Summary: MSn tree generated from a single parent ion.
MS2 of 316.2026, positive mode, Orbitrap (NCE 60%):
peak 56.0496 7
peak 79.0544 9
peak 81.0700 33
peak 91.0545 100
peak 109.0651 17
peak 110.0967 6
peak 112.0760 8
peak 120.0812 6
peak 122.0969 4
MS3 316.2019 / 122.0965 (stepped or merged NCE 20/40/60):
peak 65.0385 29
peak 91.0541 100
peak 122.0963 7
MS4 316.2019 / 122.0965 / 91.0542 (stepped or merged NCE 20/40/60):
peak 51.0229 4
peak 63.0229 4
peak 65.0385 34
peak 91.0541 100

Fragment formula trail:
C18H26N3O2+, minus C10H14N2O2 gives C8H12N+, minus CH5N gives C7H7+
Name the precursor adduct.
[M+H]+
Formula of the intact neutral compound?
C18H25N3O2
SMILES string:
CN(Cc1ccccc1)C(=O)CNC(=O)C1CC12CCNCC2
